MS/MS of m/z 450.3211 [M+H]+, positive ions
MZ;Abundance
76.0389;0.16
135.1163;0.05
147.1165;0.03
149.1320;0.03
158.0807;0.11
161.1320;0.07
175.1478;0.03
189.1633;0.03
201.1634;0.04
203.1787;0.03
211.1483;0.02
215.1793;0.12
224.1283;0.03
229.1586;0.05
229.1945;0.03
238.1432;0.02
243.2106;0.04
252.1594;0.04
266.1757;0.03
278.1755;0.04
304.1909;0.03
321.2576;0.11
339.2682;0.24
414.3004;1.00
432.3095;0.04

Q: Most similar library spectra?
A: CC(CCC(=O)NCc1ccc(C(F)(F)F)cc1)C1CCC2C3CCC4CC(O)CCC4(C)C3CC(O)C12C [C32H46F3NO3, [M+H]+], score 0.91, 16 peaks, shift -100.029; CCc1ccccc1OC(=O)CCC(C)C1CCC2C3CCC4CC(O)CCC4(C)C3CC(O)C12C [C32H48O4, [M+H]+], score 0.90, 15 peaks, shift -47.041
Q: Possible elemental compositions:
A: C26H43NO5 (-0.7 ppm), C21H44ClN5O3 (+1.2 ppm), C20H44N5O4P (+1.6 ppm); 15 CHNOPSFCl formulas within 5 ppm
Q: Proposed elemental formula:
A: C26H43NO5
Q: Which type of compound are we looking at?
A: Steroids and steroid derivatives / Bile acids, alcohols and derivatives
Q: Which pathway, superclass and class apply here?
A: Terpenoids; Steroids; Cholane steroids
Q: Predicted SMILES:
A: CC(CCC(=O)NCC(=O)O)C1CCC2C3CCC4CC(O)CCC4(C)C3CC(O)C12C
Q: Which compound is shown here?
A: Glycodeoxycholic acid
Q: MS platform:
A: Orbitrap ID-X
Q: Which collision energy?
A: NCE 20
